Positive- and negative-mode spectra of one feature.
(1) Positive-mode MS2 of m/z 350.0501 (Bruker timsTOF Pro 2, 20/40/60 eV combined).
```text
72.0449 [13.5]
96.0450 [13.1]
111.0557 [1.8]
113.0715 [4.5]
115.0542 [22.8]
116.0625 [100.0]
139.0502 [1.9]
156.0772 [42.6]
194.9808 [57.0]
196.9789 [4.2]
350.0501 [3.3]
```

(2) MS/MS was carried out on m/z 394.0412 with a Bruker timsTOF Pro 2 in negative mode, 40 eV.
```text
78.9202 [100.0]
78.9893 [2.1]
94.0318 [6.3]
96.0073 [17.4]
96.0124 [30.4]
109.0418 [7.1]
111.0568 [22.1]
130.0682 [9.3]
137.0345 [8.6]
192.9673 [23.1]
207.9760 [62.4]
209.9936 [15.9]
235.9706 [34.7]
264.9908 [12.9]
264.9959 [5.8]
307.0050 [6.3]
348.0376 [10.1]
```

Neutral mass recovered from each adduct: 349.0428 from 350.0501 as [M+H]+; 349.0430 from 394.0412 as [M+HCOO]-.
Question: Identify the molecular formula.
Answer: C15H16BrN3O2
Question: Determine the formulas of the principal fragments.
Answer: from the [M+HCOO]- precursor, 348.0376 C15H15BrN3O2-, 209.9936 C9H9BrN-, 192.9673 C9H6Br-, 111.0568 C5H7N2O-, 78.9202 Br-
Question: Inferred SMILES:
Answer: Cc1cc(CNC(=O)NC2CCc3c(Br)cccc32)on1
